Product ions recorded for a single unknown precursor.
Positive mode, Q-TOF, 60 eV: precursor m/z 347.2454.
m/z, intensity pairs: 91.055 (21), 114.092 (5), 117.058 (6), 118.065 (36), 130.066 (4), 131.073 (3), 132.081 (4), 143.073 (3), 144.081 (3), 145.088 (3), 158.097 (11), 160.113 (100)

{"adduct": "[M+H]+", "formula": "C19H30N4O2", "smiles": "CN(CCN1CCOCC1)C(=O)NCc1ccccc1N1CCCC1"}
